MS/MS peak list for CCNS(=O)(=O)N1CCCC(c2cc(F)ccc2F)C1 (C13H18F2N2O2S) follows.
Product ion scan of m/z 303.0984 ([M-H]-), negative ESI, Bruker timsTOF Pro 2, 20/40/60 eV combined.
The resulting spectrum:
strong (>30%): 123.024 [C2H7N2O2S-] 147.062 167.068 [C10H9F2-]
medium (5-30%): 303.100 [C13H17F2N2O2S-] 94.992 [H3N2O2S-] 135.023 [C3H7N2O2S-] 78.973 [HNO2S-]
weak (<5%): 125.041 145.045 125.039 [C2H9N2O2S-] 108.014 [C2H6NO2S-]
CCS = 166.7
